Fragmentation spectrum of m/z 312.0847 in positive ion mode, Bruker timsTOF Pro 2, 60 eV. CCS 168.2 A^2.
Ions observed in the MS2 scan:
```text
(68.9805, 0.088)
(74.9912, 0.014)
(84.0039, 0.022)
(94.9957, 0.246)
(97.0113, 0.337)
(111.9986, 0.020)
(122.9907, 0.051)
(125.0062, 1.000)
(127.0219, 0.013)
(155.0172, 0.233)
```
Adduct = [M+H]+
Precursor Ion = C13H18N3O2S2+
Formula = C13H17N3O2S2
Rdbe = 7
Groups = ester, methoxy, thioether, thiophene
Smiles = COC(=O)c1csc(CSc2nnc(C(C)(C)C)[nH]2)c1
